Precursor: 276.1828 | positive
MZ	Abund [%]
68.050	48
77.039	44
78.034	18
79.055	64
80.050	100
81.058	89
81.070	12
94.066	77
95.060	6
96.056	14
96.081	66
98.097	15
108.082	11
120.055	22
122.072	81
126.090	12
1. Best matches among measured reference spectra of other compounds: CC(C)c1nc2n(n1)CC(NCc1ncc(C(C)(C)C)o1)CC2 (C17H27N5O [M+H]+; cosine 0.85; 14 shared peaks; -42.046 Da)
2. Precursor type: [M+H]+
3. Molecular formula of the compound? C14H21N5O
4. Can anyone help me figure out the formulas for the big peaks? 122.072 C6H8N3+, 120.055 C6H6N3+, 96.081 C6H10N+, 94.066 C6H8N+, 81.058 C5H7N+, 80.050 C5H6N+, 78.034 C5H4N+, 68.050 C4H6N+
5. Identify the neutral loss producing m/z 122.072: C8H14N2O
6. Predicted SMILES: CC(C)(C)c1cnc(CNC2CCc3ncnn3C2)o1
7. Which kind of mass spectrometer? Bruker timsTOF Pro 2
8. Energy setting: 60 eV
9. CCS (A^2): 173.7
